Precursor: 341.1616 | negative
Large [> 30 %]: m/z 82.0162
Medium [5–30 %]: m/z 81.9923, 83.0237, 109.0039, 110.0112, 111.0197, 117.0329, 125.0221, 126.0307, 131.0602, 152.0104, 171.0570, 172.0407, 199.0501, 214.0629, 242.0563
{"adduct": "[M-H]-", "formula": "C18H22N4O3", "precursor_ion": "C18H21N4O3-", "fragments": "242.0563 C12H8N3O3-, 126.0307 C4H4N3O2-, 82.0162 C3H2N2O-", "rdbe": "10", "smiles": "Nc1c(C(=O)N(Cc2ccccc2)C2CCCCC2)[nH]c(=O)[nH]c1=O", "instrument": "Bruker timsTOF Pro 2", "collision_energy": "60 eV", "ccs": "185.1"}
